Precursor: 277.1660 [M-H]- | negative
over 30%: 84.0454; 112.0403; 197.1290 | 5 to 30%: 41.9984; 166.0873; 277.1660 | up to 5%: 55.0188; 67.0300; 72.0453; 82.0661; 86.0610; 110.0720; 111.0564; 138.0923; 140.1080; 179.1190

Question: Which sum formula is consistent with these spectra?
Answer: C14H22N4O2
Question: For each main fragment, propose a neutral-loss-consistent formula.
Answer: 197.1290 C10H17N2O2-; 166.0873 C9H12NO2-; 112.0403 C5H6NO2-; 84.0454 C4H6NO-; 41.9984 CNO-
Question: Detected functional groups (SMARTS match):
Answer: amide; pyrazole
Question: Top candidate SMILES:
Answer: CN(Cc1ccn[nH]1)C(=O)CCC(=O)NC1CCCC1
Question: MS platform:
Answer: Orbitrap ID-X, MSn scans merged into one pseudo-MS2
Question: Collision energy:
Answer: NCE 20/30/40/60 merged
